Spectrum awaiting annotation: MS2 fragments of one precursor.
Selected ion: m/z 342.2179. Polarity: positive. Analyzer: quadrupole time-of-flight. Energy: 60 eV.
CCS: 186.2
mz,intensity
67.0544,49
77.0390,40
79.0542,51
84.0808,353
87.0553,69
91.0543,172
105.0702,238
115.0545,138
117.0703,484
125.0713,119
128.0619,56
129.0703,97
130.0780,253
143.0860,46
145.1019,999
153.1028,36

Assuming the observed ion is [M+H]+, M is 342.2179 - 1.0073 = 341.2106 Da.
28 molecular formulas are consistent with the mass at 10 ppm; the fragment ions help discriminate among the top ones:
C20H27N3O2 +0.9 ppm, 98%
C13H24FN9O +5.4 ppm, 100%
C18H26F3N3 +8.0 ppm, 93%
Tied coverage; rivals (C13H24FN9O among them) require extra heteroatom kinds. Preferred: C20H27N3O2, +0.9 ppm, RDBE 9.
Peak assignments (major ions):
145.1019 C11H13+, loss of C9H15N3O2
130.0780 C10H10+, loss of C10H18N3O2
117.0703 C9H9+, loss of C11H19N3O2
115.0545 C9H7+, loss of C11H21N3O2
105.0702 C8H9+, loss of C12H19N3O2
91.0543 C7H7+, loss of C13H21N3O2; benzyl/tropylium
84.0808 C5H10N+, loss of C15H18N2O2; tetrahydropyridinium (piperidine type)
Fragment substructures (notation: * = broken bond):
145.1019 *Cc1ccc2c(c1)CCCC2
130.0780 *c1ccc2c(c1)CCCC2
84.0808 *C1CCN(*)CC1
Pretty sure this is 1-{1-[2-(5,6,7,8-tetrahydronaphthalen-2-yl)acetyl]piperidin-4-yl}imidazolidin-2-one, C20H27N3O2, SMILES O=C(Cc1ccc2c(c1)CCCC2)N1CCC(N2CCNC2=O)CC1.
